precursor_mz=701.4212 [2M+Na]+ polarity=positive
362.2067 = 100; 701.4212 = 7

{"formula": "C17H29N3O4", "instrument": "Bruker timsTOF Pro 2", "collision_energy": "20 eV", "ccs": "254.1"}
